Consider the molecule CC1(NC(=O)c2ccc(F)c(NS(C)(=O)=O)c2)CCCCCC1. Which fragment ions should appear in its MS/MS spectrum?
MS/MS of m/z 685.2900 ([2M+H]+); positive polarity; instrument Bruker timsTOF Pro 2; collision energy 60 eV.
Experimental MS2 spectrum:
dominant: [233.040]
intermediate: [111.118; 154.055]
minor: [69.070]
CCS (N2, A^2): 249.8
